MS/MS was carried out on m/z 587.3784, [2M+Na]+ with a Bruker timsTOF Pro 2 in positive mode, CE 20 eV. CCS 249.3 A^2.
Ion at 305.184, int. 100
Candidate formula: C15H26N2O3. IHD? 4.
